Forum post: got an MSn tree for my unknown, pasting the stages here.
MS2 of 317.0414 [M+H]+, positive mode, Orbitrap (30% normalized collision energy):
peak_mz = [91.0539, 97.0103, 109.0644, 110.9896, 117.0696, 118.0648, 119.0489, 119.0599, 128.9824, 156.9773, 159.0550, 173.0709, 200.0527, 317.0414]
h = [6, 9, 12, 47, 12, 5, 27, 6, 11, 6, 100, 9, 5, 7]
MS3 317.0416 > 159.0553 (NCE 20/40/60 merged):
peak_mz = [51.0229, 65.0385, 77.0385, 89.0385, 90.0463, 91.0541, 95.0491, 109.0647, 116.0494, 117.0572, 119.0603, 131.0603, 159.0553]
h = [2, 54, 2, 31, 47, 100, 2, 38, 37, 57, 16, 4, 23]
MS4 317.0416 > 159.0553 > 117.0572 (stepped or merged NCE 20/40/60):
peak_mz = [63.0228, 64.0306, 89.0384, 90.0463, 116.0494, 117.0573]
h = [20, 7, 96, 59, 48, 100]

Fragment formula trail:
C15H13N2O2S2+ -(C6H6OS2)-> C9H7N2O+ -(CNO)-> C8H7N+
{"formula": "C15H12N2O2S2", "smiles": "Cc1cccc(-c2nnc(SCC(=O)c3cccs3)o2)c1"}
